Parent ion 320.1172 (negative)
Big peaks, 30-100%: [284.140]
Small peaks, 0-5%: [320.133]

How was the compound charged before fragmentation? [M+Cl]-
What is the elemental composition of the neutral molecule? C16H19N3O2
Fragmentation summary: 284.140 C16H18N3O2-
Which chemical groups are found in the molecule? amide, benzene ring, pyrimidine
Tentative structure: CC1CC1NC(=O)CCCc1nc2ccccc2c(=O)[nH]1
Which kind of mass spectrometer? Orbitrap ID-X
Which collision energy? NCE 15
